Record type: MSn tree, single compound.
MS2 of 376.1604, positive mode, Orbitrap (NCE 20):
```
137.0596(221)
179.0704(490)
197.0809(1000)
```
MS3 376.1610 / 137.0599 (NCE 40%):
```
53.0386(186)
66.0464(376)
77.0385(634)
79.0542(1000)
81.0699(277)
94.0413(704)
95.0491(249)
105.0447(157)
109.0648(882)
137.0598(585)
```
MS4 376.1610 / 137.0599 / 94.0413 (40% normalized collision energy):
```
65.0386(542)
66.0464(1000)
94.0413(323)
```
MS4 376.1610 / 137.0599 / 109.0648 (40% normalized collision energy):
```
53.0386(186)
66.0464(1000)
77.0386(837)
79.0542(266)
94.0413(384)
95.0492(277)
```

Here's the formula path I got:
C16H26NO9+, minus C8H17NO7 gives C8H9O2+, minus C2H3O gives C6H6O+
C16H26NO9+, minus C8H17NO7 gives C8H9O2+, minus CO gives C7H9O+
ADDUCT: [M+NH4]+
FORMULA: C16H22O9
NAME: 3-(2-Glucosyloxy-4-Methoxyphenyl)propanoic acid
SMILES: COc1ccc(CCC(=O)O)c(OC2OC(CO)C(O)C(O)C2O)c1
